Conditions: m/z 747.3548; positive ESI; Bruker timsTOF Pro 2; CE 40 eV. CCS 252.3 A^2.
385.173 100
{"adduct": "[2M+Na]+", "formula": "C17H25F3N2O3", "rdbe": "5"}
